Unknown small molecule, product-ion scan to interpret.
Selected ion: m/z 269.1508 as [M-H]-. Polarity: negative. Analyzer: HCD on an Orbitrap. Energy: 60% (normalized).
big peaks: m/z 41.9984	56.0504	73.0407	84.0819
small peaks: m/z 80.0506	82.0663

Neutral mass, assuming [M-H]-: 269.1508 + 1.0073 = 270.1581 Da.
5 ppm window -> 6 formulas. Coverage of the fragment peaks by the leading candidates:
C13H22N2O4 +0.4 ppm, 100%
C11H24F2N2OS +1.2 ppm, 99%
C7H23N6O3P +4.3 ppm, 99%
C13H22N2O4 is favoured by the fragmentation data (+0.4 ppm; RDBE 4).
Given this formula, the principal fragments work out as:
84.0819 C5H10N-, loss of C8H11NO4
80.0506 C5H6N-, loss of C8H15NO4
73.0407 C2H5N2O-, loss of C11H16O3
56.0504 C3H6N-, loss of C10H15NO4
41.9984 CNO-, loss of C12H21NO3; cyanate
Result: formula C13H22N2O4, SMILES CN(C(=O)N1CCCC(C(=O)O)C1)C1CCOCC1
Stereochemistry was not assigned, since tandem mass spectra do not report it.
